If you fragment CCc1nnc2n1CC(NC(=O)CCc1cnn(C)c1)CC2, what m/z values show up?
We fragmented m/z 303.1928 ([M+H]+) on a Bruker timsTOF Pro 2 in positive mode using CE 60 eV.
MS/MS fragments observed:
78.0342 6
95.0609 100
98.0719 7
111.0795 24
112.0880 6
124.0877 15
135.0792 10
150.1031 37
Ion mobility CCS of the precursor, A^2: 162.2
